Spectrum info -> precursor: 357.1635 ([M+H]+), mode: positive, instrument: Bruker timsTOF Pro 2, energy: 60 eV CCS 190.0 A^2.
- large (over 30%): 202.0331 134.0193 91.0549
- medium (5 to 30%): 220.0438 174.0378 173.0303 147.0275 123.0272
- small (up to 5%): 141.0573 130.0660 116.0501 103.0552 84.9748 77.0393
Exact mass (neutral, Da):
356.1558
Which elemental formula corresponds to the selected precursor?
C20H25N2O2S+
The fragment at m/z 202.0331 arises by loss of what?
C9H17NO
Determine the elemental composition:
C20H24N2O2S
How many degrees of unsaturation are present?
10
Functional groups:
amide; benzene ring; piperidine; thiazole
Suggested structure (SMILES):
O=C(c1csc(Cc2ccccc2)n1)N1CCC(C2CCCO2)CC1
